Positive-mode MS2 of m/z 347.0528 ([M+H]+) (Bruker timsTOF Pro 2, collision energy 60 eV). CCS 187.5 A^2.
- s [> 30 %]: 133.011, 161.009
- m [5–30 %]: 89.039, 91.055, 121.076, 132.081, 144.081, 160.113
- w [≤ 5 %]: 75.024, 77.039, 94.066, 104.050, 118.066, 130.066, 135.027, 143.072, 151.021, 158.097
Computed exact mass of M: 346.0446. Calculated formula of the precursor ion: C16H15N2O3S2+. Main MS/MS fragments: 133.011 C8H5S+; 104.050 C7H6N+. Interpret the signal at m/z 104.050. C7H6N+. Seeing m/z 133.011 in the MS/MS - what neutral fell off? C8H10N2O3S. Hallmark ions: 77.039 = phenyl. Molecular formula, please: C16H14N2O3S2. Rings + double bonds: 11. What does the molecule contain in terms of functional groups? amide; sulfonamide; benzene ring; thiophene. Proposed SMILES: CNS(=O)(=O)c1ccc(NC(=O)c2ccc3sccc3c2)cc1.
